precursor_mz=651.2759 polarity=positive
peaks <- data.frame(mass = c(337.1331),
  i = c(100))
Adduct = [2M+Na]+
Formula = C18H19FN2O2
Instrument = Bruker timsTOF Pro 2
Collision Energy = 20 eV
Ccs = 261.6
